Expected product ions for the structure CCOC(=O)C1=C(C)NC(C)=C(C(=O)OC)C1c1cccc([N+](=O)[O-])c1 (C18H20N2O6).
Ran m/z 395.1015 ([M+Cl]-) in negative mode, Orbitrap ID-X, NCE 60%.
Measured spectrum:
strong (>30%): 45.993 [NO2-] 92.026
medium (5-30%): 122.024 [C6H4NO2-] 108.021 224.071 [C14H10NO2-]
weak (<5%): 95.013 [C5H3O2-] 149.047 82.006
